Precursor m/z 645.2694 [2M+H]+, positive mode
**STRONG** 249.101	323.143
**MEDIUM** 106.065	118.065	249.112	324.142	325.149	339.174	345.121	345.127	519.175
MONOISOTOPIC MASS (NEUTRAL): 322.1317. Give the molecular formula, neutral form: C19H18N2O3. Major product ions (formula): 249.101 C16H13N2O+, 118.065 C8H8N+, 106.065 C7H8N+. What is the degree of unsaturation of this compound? 12. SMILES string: c1cc(NC(=O)c2cc3ccccc3[nH]2)ccc1CC(C)C(=O)O. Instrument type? Bruker timsTOF Pro 2. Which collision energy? 40 eV. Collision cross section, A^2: 241.8.
